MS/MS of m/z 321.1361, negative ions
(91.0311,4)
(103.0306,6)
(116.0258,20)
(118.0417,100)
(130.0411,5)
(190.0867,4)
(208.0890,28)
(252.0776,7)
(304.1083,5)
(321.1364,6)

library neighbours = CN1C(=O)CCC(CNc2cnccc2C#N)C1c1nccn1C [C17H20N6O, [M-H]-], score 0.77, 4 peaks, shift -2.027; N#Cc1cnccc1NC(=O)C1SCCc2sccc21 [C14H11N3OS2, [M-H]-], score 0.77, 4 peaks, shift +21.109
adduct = [M-H]-
formula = C18H18N4O2
fragments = 208.0890 C13H10N3-; 118.0417 C6H4N3-; 116.0258 C6H2N3-
smiles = N#Cc1ccc(NCc2cccc(C(=O)N3CCOCC3)c2)nc1
instrument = Bruker timsTOF Pro 2
collision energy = 40 eV
ccs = 177.3
